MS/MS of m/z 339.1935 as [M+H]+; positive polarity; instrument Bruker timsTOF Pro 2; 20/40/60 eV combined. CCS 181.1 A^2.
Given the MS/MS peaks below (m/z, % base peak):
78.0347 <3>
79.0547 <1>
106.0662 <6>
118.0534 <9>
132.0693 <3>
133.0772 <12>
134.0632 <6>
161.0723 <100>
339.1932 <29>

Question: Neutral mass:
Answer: 338.1855
Question: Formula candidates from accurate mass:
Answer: C16H31ClO5 (+0.7 ppm), C18H22N6O (+2.1 ppm), C14H27FN2O6 (+2.7 ppm), C17H32ClFOS (+4.7 ppm); 35 CHNOPSFCl formulas within 10 ppm
Question: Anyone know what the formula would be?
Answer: C18H22N6O
Question: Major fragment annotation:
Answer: 161.0723 C9H9N2O+; 133.0772 C8H9N2+; 118.0534 C7H6N2+
Question: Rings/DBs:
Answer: 11
Question: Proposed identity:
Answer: N-cyclopropyl-5-[4-(pyridazin-3-yl)-1,4-diazepane-1-carbonyl]pyridin-2-amine
Question: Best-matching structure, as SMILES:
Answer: n1cccc(N2CCCN(C(=O)c3ccc(NC4CC4)nc3)CC2)n1
